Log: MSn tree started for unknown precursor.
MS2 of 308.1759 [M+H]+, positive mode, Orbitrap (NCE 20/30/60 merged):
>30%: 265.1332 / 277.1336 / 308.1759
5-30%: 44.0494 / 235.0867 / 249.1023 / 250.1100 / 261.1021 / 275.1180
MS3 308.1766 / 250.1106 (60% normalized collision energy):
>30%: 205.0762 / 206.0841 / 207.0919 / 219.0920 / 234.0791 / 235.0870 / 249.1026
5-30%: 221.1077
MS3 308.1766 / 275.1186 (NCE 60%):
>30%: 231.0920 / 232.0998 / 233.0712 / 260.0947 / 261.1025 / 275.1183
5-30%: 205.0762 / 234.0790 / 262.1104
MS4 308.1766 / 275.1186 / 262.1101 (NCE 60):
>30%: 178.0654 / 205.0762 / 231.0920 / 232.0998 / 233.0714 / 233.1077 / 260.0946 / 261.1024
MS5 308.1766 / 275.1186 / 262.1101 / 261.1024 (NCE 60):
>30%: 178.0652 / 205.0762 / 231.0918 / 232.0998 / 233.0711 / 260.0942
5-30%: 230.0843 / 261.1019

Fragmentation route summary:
C19H22N3O+, minus C3H8N gives C16H14N2O+
C19H22N3O+, minus CH7N gives C18H15N2O+, minus CH gives C17H14N2O+, minus H gives C17H13N2O+
{"formula": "C19H21N3O", "smiles": "CN1CCC(=C2c3ccccc3CCn3c(C=O)cnc32)CC1", "name": "Alcaftadine"}
